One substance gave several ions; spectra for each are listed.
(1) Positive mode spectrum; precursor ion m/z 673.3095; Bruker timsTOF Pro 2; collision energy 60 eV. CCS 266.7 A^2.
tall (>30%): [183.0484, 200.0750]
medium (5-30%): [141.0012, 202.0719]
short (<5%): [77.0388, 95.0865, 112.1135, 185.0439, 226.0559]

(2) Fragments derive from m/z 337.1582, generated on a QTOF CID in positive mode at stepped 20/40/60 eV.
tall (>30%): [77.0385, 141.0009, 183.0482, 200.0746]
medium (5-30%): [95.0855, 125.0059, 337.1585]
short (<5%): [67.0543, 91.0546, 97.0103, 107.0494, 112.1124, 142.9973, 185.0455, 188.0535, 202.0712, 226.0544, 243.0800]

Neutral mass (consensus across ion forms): 336.1511 from 673.3095 as [2M+H]+, 336.1509 from 337.1582 as [M+H]+
Deduce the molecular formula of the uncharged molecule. C17H24N2O3S. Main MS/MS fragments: from the [2M+H]+ precursor, 200.0750 C9H14NO2S+, 183.0484 C9H11O2S+, 141.0012 C6H5O2S+, 95.0865 C7H11+. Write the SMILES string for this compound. O=C(NCCCS(=O)(=O)c1ccccc1)NC1CC2CCC1C2.
